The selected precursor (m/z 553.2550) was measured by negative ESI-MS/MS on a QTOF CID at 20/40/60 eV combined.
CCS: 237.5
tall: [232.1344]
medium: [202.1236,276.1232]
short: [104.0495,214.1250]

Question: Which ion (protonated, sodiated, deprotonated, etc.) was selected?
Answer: [2M-H]-
Question: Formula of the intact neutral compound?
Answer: C15H19NO4
Question: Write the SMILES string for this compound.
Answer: O=C(CC1CCOCC1)NC(C(=O)O)c1ccccc1
